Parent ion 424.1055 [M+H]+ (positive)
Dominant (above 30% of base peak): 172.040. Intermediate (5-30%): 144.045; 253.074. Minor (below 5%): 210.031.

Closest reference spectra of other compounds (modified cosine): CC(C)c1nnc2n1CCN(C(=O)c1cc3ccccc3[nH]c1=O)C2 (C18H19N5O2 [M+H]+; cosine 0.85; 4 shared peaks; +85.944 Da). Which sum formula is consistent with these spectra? C18H16F3N5O2S. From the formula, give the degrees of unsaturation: 12. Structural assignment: O=C(c1c[nH]c(=O)c2ccccc12)N1CCCN(c2nnc(C(F)(F)F)s2)CC1. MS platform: Bruker timsTOF Pro 2. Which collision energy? 40 eV. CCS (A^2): 187.8.
